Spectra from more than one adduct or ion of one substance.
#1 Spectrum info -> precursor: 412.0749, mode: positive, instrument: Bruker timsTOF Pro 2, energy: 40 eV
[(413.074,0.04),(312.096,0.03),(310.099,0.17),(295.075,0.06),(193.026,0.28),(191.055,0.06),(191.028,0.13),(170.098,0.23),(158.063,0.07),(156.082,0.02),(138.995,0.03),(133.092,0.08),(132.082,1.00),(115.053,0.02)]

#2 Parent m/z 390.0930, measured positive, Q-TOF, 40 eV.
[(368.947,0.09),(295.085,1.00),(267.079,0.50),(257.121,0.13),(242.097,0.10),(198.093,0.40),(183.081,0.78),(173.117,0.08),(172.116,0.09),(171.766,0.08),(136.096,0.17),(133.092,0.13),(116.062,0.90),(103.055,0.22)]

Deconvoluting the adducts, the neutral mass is 389.0857 from 412.0749 as [M+Na]+, 389.0857 from 390.0930 as [M+H]+.
- Which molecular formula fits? C20H20ClNO3S
- Assign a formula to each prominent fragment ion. from the [M+Na]+ precursor, 310.099 C19H17ClNO+, 158.063 C7H12NOS+, 132.082 C9H10N+
- Compound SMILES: Cc1c(CS(C)(=O)=O)cccc1NCc1ccc(-c2ccccc2Cl)o1
